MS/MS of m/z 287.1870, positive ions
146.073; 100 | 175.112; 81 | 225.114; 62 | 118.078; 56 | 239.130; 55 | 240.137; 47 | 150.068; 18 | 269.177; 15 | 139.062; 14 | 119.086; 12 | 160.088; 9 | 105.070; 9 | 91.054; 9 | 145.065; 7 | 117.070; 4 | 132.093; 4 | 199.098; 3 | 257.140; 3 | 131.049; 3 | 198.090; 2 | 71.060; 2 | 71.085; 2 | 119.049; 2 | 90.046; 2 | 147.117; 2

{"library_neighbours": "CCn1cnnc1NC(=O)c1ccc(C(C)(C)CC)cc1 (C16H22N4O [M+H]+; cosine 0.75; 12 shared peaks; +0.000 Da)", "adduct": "[M+H]+", "neutral_mass": "286.1794", "formula": "C16H22N4O", "groups": "amide; benzene ring", "name": "N-(1,5-dimethyl-1H-1,2,4-triazol-3-yl)-4-(2-methylbutan-2-yl)benzamide", "smiles": "CCC(C)(C)c1ccc(C(=O)Nc2nc(C)n(C)n2)cc1", "instrument": "Orbitrap ID-X", "collision_energy": "NCE 60%"}
